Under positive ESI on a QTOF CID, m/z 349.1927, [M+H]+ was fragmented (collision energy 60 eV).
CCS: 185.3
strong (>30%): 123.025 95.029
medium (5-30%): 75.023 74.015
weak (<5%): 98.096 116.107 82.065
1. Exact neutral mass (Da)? 348.1849
2. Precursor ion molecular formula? C19H26FN2O3+
3. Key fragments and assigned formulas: 123.025 C7H4FO+; 98.096 C6H12N+; 95.029 C6H4F+; 75.023 C6H3+; 74.015 C6H2+
4. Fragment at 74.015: C6H2+
5. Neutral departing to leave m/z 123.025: C12H22N2O2
6. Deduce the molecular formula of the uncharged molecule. C19H25FN2O3
7. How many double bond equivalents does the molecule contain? 8
8. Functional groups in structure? amide; benzene ring; piperidine; morpholine; aryl fluoride
9. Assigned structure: CC1CN(C(=O)C2CCN(C(=O)c3ccc(F)cc3)CC2)CC(C)O1
10. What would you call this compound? 4-[1-(4-fluorobenzoyl)piperidine-4-carbonyl]-2,6-dimethylmorpholine
